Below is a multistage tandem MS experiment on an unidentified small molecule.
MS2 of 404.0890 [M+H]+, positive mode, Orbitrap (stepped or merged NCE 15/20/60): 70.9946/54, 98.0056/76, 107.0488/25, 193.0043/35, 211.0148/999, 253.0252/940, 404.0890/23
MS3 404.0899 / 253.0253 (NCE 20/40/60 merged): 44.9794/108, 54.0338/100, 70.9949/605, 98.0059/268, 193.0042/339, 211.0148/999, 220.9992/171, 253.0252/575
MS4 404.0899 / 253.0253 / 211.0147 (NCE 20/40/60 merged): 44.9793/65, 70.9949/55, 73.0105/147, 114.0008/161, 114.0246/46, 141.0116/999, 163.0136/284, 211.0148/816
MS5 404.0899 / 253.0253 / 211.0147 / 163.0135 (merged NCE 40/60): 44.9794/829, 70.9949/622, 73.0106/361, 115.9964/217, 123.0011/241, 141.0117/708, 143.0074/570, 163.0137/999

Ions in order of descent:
C16H17F3N3O4S+, minus C8H9NO2 gives C8H8F3N2O2S+, minus C2H2O gives C6H6F3N2OS+
1. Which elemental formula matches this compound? C16H16F3N3O4S
2. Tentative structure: COC(=O)C(NC(=O)COc1ccccc1)(Nc1nc(C)cs1)C(F)(F)F
